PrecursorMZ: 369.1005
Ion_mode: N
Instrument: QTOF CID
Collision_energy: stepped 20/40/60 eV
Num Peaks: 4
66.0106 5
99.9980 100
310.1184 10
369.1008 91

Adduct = [M-H]-
Candidate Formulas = C16H17F3N4OS (+0.7 ppm), C15H15N8O2P (+6.0 ppm), C12H23ClF4N2O2S (-7.3 ppm), C21H17ClF2N2 (+8.0 ppm), C10H17ClF6N6 (-8.0 ppm); 124 CHNOPSFCl formulas within 10 ppm
Formula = C16H17F3N4OS
Fragments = 99.9980 C2H2N3S-
Groups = urea; benzene ring; trifluoromethyl
Smiles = O=C(NCC1(c2cccc(C(F)(F)F)c2)CCCC1)Nc1nncs1
Name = 1-(1,3,4-thiadiazol-2-yl)-3-({1-[3-(trifluoromethyl)phenyl]cyclopentyl}methyl)urea
